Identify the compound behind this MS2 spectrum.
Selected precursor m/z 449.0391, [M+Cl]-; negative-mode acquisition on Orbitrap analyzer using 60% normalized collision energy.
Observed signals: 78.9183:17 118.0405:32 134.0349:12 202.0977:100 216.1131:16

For [M+Cl]- the neutral molecule weighs 449.0391 - 34.9694 = 414.0697.
The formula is C19H19BrN4O2 (+1.4 ppm, RDBE 12).
Formulas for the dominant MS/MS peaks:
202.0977 C11H12N3O-, loss of C8H7BrClNO
118.0405 C6H4N3-, loss of C13H15BrClNO2
78.9183 Br-, loss of C19H19ClN4O2; bromide
Identification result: N-(4-BROMOPHENYL)-2-{3-CYCLOPENTYL-2-OXO-1H,2H,3H-IMIDAZO[4,5-B]PYRIDIN-1-YL}ACETAMIDE (C19H19BrN4O2) with SMILES O=C(Cn1c(=O)n(C2CCCC2)c2ncccc21)Nc1ccc(Br)cc1.
